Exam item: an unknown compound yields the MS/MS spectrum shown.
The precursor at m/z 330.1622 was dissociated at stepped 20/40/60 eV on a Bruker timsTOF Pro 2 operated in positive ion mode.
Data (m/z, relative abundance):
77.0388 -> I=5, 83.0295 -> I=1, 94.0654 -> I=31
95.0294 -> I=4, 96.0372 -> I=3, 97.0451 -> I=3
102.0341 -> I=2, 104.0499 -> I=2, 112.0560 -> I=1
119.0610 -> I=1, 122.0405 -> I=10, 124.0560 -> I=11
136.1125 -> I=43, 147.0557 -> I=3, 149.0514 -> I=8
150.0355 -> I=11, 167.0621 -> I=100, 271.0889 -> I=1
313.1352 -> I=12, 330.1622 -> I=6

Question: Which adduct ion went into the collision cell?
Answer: [M+H]+
Question: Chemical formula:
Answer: C18H20FN3O2
Question: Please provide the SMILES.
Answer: CC(C)N(C(=O)CNc1ccc(F)c(C(N)=O)c1)c1ccccc1
